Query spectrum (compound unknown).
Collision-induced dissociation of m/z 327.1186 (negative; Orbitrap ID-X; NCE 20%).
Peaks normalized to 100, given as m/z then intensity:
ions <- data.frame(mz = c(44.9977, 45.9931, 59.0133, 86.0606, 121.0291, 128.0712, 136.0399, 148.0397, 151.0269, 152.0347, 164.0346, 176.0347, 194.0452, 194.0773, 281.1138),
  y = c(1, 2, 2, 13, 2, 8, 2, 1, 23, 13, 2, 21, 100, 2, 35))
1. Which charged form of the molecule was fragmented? [M+HCOO]-
2. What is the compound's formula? C13H18N2O5
3. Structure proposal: CC(C)C(=O)NC(CO)C(O)c1ccc([N+](=O)[O-])cc1
4. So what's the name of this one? Corynecin III
